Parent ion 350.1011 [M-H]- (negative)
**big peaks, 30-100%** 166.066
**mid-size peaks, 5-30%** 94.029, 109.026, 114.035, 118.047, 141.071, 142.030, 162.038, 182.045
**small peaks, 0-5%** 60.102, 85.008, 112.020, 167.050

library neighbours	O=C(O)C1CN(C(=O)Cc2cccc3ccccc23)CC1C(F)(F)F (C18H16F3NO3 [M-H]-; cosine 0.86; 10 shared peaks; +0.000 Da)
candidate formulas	C18H16F3NO3 (+0.4 ppm), C8H23ClFN7OS2 (+1.6 ppm), C10H20F3N3O5S (+2.3 ppm), C18H19F2NO2S (-5.9 ppm), C18H22ClNO2S (+6.8 ppm); 89 CHNOPSFCl formulas within 10 ppm
formula	C18H16F3NO3
fragments	182.045 C6H7F3NO2-; 167.050 C12H7O-; 166.066 C12H8N-; 162.038 C6H6F2NO2-; 141.071 C11H9-; 118.047 C5H6F2N-; 109.026 C4H4F3-; 94.029 C5H4NO-
smiles	C1C(C(F)(F)F)C(C(=O)O)CN1C(=O)Cc1ccc2ccccc2c1
instrument	Bruker timsTOF Pro 2
collision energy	60 eV
ccs	190.2
